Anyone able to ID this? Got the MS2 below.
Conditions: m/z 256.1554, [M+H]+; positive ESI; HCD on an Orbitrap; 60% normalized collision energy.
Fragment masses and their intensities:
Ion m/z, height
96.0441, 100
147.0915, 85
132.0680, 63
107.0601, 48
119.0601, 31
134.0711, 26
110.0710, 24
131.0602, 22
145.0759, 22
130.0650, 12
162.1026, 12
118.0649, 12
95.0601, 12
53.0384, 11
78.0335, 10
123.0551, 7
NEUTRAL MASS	255.1484
PRECURSOR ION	C14H18N5+
FRAGMENTS	147.0915 C9H11N2+; 145.0759 C9H9N2+; 134.0711 C7H8N3+; 132.0680 C8H8N2+; 131.0602 C8H7N2+; 119.0601 C7H7N2+; 110.0710 C5H8N3+; 107.0601 C6H7N2+
FORMULA	C14H17N5
RDBE	9
GROUPS	pyridine; pyrrolidine; pyrimidine
SMILES	C1CN(c2ccccn2)CC1Nc1cc(C)ncn1
